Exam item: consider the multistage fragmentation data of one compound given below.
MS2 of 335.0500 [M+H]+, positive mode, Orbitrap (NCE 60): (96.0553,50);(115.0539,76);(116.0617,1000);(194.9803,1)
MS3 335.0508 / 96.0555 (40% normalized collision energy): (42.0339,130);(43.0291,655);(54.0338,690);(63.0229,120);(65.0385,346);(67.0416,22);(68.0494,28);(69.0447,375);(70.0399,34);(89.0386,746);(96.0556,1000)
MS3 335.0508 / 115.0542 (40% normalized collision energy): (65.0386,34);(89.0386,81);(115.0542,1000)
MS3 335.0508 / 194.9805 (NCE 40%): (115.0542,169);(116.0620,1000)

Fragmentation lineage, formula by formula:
C14H16BrN4O+, minus C10H10BrNO gives C4H6N3+
C14H16BrN4O+, minus C5H9BrN4O gives C9H7+
C14H16BrN4O+, minus C5H8N4O gives C9H8Br+
1. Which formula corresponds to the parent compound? C14H15BrN4O
2. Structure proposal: CC(NC(=O)C1(c2cccc(Br)c2)CC1)c1ncn[nH]1
